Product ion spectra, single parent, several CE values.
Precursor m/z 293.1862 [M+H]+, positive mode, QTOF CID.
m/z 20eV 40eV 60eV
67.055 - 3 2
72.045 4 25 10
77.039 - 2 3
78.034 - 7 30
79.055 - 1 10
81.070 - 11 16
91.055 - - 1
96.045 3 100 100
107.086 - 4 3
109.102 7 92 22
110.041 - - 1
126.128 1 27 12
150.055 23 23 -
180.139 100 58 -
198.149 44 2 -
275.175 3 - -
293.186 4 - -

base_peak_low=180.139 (C11H18NO+); base_peak_high=96.045 (C5H6NO+)
1. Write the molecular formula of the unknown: C16H24N2O3
2. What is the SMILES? CC1(C)CCCC1(CO)NC(=O)CCn1ccccc1=O
